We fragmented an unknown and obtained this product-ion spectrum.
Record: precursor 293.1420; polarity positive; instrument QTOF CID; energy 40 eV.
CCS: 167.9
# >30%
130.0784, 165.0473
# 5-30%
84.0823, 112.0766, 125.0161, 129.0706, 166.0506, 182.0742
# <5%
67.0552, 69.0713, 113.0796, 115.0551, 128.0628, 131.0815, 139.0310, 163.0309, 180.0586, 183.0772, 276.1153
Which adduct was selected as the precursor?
[M+H]+
Neutral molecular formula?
C16H21ClN2O
Give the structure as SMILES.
c1ccc(C2CCCN2C(=O)C2CCC(N)C2)c(Cl)c1
